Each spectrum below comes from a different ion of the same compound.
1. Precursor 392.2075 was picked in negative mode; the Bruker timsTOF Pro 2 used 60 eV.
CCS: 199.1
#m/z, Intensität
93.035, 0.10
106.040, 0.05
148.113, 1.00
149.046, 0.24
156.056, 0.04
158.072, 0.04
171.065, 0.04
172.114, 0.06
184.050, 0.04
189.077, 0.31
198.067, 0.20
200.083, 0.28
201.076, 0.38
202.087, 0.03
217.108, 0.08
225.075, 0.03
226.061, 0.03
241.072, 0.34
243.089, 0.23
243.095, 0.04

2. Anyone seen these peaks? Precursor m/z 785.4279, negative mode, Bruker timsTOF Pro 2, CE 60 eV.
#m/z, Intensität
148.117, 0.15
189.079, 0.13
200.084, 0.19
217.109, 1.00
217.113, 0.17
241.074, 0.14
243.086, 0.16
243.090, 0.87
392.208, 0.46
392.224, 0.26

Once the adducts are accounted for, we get 393.2148 from 392.2075 as [M-H]-; 393.2176 from 785.4279 as [2M-H]-.
formula: C22H27N5O2
fragments: from the [2M-H]- precursor, 392.208 C22H26N5O2-; 243.090 C12H11N4O2-; 241.074 C12H9N4O2-; 217.109 C11H13N4O-; 200.084 C11H10N3O-
smiles: c12nc(C)c(CCC(=O)Nc3c(CC)cccc3CC)c(C)n1ncc2C(N)=O
name: 6-{2-[(2,6-diethylphenyl)carbamoyl]ethyl}-5,7-dimethylpyrazolo[1,5-a]pyrimidine-3-carboxamide
